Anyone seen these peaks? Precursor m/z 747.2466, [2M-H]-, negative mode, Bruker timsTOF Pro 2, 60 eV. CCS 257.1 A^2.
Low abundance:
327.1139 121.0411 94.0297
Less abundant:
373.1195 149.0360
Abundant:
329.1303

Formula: C22H18N2O4
Fragments: 373.1195 C22H17N2O4-, 329.1303 C21H17N2O2-, 149.0360 C7H5N2O2-, 121.0411 C6H5N2O-, 94.0297 C5H4NO-
Smiles: O=C(NCc1cccc(=O)[nH]1)c1ccc2c(c1)CC(c1ccccc1)OC2=O
Name: 1-oxo-N-[(6-oxo-1,6-dihydropyridin-2-yl)methyl]-3-phenyl-3,4-dihydro-1H-2-benzopyran-6-carboxamide
